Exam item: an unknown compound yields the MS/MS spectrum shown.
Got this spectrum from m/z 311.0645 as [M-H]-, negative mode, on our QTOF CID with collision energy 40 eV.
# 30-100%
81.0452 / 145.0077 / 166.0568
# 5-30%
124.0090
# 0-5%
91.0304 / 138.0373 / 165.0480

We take [M-H]-, so the intact neutral weighs 311.0645 + 1.0073 = 312.0718 Da.
We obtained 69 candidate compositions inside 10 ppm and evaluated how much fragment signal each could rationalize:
C12H13F5N2S -0.6 ppm, 100%
C12H16N4O2S2 +1.0 ppm, 100%
C14H11F3N2O3 -1.3 ppm, 100%
C17H10F2N2O2 +2.4 ppm, 100%
Fragment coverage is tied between C12H16N4O2S2 and C12H13F5N2S; the assignment is C12H16N4O2S2 (+1.0 ppm, RDBE 7).
Assign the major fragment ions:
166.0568 C8H10N2S-, loss of C4H5N2O2S
145.0077 C4H5N2O2S-, loss of C8H10N2S
124.0090 C5H4N2S-, loss of C7H11N2O2S
81.0452 C4H5N2-, loss of C8H10N2O2S2
Fragment-to-structure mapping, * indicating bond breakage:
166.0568 *Nc1nc2c(s1)CC(C)CC2
145.0077 *S(=O)(=O)c1cnn(C)c1
81.0452 *c1cnn(C)c1
With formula C12H16N4O2S2, the structure that explains the spectrum is O=S(=O)(Nc1nc2c(s1)CC(C)CC2)c1cnn(C)c1.
